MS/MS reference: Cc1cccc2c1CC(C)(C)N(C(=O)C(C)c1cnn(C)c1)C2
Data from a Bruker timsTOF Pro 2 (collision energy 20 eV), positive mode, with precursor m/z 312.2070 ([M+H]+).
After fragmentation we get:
109.076 104 C6H9N2+ | 131.086 21 C10H11+ | 137.071 31 C7H9N2O+ | 159.117 1000 C12H15+ | 166.098 20 C8H12N3O+ | 176.144 180 C12H18N+ | 312.208 700 C19H26N3O+
